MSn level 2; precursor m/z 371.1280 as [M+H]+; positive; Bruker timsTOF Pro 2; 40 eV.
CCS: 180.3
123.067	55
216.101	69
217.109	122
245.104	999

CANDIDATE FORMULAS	C17H18N6O2S (-1.3 ppm), C19H19ClN4O2 (+2.9 ppm), C14H19ClF4N4O (+6.4 ppm); 116 CHNOPSFCl formulas within 10 ppm
FORMULA	C19H19ClN4O2
FRAGMENTS	217.109 C11H13N4O+, 123.067 C5H7N4+
SMILES	COc1cc(Cc2cnc(N)nc2N)ccc1OCc1ccc(Cl)cc1
NAME	5-({4-[(4-chlorophenyl)methoxy]-3-methoxyphenyl}methyl)pyrimidine-2,4-diamine
